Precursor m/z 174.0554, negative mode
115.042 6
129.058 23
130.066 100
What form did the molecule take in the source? [M-H]-. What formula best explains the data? C10H9NO2. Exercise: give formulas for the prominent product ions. 130.066 C9H8N-, 129.058 C9H7N-, 115.042 C8H5N-. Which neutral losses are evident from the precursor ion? CO2 (carbon dioxide) to 130.066. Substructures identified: carboxylic acid; benzene ring; indole. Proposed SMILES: Cc1cccc2[nH]cc(C(=O)O)c12. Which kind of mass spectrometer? Orbitrap ID-X. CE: NCE 60.
